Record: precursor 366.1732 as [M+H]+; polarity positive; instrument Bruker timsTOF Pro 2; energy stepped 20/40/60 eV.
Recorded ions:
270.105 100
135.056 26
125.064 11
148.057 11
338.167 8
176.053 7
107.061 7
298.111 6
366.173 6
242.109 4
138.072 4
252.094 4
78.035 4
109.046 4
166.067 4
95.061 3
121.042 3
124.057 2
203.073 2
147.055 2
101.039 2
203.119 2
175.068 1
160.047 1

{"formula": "C20H20FN5O", "smiles": "C1CCC(N(C(=O)c2cn(-c3ccc(F)cc3C)nn2)c2ccccn2)C1"}
